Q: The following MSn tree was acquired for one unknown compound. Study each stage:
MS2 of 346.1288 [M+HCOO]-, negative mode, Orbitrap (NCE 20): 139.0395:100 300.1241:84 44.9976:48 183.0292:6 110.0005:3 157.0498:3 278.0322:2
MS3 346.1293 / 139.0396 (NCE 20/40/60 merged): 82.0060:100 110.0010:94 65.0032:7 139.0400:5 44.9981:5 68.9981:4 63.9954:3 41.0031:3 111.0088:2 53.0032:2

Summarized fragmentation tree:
C18H20NO6-, minus C11H13NO3 gives C7H7O3-
Top-ranked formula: C17H19NO4. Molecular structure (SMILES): CCOc1coc(C(=O)NCCCc2ccccc2)cc1=O.
